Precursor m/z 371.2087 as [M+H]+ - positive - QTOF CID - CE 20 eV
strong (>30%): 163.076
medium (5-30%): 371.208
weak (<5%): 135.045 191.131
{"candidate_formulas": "C17H35FO3S2 (+0.7 ppm), C20H26N4O3 (+2.5 ppm), C14H28F2N4O5 (-3.7 ppm); 55 CHNOPSFCl formulas within 10 ppm", "formula": "C20H26N4O3", "groups": "amide, benzene ring, piperidine, pyrazole", "smiles": "CCOc1ccc(C(=O)N2CCC(NC(=O)c3cnn(C)c3)CC2)cc1C"}
